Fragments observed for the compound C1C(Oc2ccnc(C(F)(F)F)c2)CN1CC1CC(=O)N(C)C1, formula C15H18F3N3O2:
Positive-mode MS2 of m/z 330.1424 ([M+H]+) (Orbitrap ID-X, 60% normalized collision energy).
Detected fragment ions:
42.0338:12
58.0650:26
70.0649:100
84.0806:2
96.0442:2
